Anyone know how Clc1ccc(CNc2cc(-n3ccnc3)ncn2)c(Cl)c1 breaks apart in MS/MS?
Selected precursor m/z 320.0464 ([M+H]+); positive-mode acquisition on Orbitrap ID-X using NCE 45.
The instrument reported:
**major, above 30% of base peak** 158.9761
**moderate, 5-30%** 320.0460 / 224.9980 / 69.0446
**minor, below 5%** 161.0694 / 84.9595
